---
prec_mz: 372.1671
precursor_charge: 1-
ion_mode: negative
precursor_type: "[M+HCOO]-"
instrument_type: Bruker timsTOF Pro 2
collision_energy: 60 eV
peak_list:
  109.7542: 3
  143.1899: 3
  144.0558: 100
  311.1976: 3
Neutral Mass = 327.1695
Precursor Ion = C18H22N5O4-
Fragments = 144.0558 C8H6N3-
Formula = C17H21N5O2
Rdbe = 10
Groups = amide, benzene ring, piperidine
Smiles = CNC(=O)C1CCCN(C(=O)Cn2cnc(-c3ccccc3)n2)C1
